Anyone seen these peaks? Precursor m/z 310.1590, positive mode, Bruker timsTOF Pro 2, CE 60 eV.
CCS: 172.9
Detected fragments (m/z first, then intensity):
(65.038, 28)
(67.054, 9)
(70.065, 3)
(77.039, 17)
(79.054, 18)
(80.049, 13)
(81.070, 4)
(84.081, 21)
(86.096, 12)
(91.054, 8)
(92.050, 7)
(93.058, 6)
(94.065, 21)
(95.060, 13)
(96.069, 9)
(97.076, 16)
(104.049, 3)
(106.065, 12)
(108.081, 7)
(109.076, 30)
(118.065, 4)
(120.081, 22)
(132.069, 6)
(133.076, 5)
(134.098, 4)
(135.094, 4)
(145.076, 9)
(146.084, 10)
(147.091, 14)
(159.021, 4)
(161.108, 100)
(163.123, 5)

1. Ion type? [M+H]+
2. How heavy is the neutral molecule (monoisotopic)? 309.1511
3. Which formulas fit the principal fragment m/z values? 161.108 C10H13N2+; 109.076 C6H9N2+; 94.065 C6H8N+; 84.081 C5H10N+; 65.038 C5H5+
4. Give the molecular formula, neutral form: C15H23N3O2S
5. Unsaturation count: 6
6. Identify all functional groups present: sulfonamide; piperidine; pyrazole; alkyne
7. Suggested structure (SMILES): CC#CCCn1nc(C)c(S(=O)(=O)N2CCCCC2)c1C
